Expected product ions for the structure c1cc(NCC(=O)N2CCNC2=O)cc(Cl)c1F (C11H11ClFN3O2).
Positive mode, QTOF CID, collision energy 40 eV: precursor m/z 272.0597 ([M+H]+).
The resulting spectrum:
87.0560|16; 95.0298|3; 99.0567|8; 122.0407|4; 123.0489|9; 127.0511|52; 128.9906|4; 129.9992|6; 135.0489|2; 158.0179|100
CCS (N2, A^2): 159.2
